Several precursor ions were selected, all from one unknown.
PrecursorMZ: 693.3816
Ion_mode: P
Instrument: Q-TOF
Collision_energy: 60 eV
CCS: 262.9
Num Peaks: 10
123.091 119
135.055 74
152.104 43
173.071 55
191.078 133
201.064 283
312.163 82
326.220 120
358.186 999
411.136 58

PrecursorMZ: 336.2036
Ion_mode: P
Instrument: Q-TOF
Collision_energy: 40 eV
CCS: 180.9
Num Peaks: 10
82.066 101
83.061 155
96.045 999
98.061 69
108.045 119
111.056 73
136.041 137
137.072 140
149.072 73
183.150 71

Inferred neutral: 335.1962 from 693.3816 as [2M+Na]+, 335.1963 from 336.2036 as [M+H]+
Formula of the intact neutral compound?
C16H25N5O3
Assigned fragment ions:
from the [M+H]+ precursor, 98.061 C5H8NO+, 96.045 C5H6NO+
Enter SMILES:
Cc1cc(Cn2nnc(C(=O)N(C)C(CO)CC(C)C)c2C)on1
